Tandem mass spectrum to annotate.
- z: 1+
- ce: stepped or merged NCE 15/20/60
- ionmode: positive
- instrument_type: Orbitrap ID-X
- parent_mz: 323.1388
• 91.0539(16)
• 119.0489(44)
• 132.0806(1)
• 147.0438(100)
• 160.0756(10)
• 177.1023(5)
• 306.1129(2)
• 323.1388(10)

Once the [M+H]+ adduct is accounted for, M = 323.1388 - 1.0073 = 322.1315 Da.
Only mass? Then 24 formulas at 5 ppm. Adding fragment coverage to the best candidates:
C19H18N2O3 -0.7 ppm, 100%
C13H19N6O2P +2.5 ppm, 99%
C12H15FN8O2 +4.1 ppm, 99%
C16H19FN2O4 -4.2 ppm, 100%
Parsimony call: C19H18N2O3 (-0.7 ppm, RDBE 12) beats C16H19FN2O4, which covers the fragments equally but needs more heteroatom kinds.
Assign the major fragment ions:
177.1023 C10H13N2O+, loss of a coumaroyl unit (C9H6O2)
160.0756 C10H10NO+, loss of C9H9NO2
147.0438 C9H7O2+, loss of C10H12N2O; coumaroyl acylium
119.0489 C8H7O+, loss of C11H12N2O2
91.0539 C7H7+, loss of C12H12N2O3; benzyl/tropylium
Matched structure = N-(p-Coumaroyl) Serotonin, C19H18N2O3, O=C(C=Cc1ccc(O)cc1)NCCc1c[nH]c2ccc(O)cc12
What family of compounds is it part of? Organoheterocyclic compounds > Indoles and derivatives
